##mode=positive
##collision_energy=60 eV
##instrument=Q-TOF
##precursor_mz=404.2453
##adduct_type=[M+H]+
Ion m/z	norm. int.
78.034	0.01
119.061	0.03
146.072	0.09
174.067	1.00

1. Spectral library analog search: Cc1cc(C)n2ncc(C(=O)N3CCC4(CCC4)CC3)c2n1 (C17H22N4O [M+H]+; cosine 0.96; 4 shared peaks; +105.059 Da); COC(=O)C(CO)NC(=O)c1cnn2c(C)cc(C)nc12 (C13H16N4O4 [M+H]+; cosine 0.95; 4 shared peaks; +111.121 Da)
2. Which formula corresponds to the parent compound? C24H29N5O
3. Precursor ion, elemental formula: C24H30N5O+
4. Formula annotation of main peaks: 174.067 C9H8N3O+; 146.072 C8H8N3+
5. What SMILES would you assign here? Cc1cc(C)n2ncc(C(=O)N3CCC4(CCN(Cc5ccccc5)C4)CC3)c2n1
